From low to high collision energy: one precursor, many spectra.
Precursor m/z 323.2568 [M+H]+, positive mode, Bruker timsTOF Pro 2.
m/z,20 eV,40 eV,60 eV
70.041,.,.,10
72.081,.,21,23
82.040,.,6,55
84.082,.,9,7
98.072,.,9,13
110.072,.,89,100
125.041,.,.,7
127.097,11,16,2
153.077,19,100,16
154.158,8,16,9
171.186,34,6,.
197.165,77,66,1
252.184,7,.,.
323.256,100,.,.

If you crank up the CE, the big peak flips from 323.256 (C16H31N6O+) to 110.072 (C5H8N3+).
{"fragments": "197.165 C11H21N2O+, 171.186 C10H23N2+, 154.158 C10H20N+, 153.077 C6H9N4O+, 127.097 C5H11N4+, 110.072 C5H8N3+, 98.072 C4H8N3+, 82.040 C3H4N3+", "formula": "C16H30N6O", "smiles": "CCn1cnnc1CNC(=O)NCC(CC(C)C)N1CCCC1"}
